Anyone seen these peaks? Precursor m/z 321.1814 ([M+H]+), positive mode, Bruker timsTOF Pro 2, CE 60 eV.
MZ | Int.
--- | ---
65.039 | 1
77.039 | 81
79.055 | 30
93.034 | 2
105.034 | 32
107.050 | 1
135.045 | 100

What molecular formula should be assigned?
C17H24N2O4
Give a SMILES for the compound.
CCN(CC(=O)NCC1CCCO1)Cc1cccc2c1OCO2
